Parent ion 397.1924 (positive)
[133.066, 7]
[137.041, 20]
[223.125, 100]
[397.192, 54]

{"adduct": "[M+H]+", "neutral_mass": "396.1849", "formula": "C23H25FN2O3", "smiles": "Cc1ccc(C(=O)N2CCN(C(=O)CC3CCOc4ccccc43)CC2)cc1F", "instrument": "Bruker timsTOF Pro 2", "collision_energy": "20 eV", "ccs": "194.8"}
